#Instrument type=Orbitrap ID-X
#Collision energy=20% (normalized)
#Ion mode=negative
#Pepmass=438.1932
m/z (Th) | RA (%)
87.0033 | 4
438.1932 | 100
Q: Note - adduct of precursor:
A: [M-H]-
Q: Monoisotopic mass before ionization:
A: 439.2008
Q: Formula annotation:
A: C26H25N5O2
